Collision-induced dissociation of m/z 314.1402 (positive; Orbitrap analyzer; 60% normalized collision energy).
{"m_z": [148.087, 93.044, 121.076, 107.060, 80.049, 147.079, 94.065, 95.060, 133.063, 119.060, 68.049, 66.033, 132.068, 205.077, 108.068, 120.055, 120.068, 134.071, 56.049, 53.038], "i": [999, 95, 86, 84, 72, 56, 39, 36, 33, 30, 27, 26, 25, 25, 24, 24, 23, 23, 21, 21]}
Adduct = [M+H]+
Candidate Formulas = C19H15N5 (+0.6 ppm), C12H21F2NO6 (-2.5 ppm), C16H16FN5O (-3.1 ppm); 17 CHNOPSFCl formulas within 5 ppm
Formula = C16H16FN5O
Fragments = 148.087 C8H10N3+; 147.079 C8H9N3+; 121.076 C7H9N2+; 107.060 C6H7N2+; 93.044 C5H5N2+
Smiles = Cc1ccc(N2CC(N(C)c3nc4ccc(F)cc4o3)C2)nn1
Name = 6-fluoro-N-methyl-N-[1-(6-methylpyridazin-3-yl)azetidin-3-yl]-1,3-benzoxazol-2-amine
